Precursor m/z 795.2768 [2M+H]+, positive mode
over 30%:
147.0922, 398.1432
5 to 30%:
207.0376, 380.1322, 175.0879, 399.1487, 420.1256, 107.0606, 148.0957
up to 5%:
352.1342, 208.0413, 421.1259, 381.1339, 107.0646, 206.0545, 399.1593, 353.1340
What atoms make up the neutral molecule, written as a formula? C20H17F2N5O2. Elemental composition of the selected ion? C40H35F4N10O4+. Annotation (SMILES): O=C(NC1CCCN(c2cccnc2)C1=O)c1ccn(-c2c(F)cccc2F)n1. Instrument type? Bruker timsTOF Pro 2. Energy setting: 60 eV. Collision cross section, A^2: 278.5.
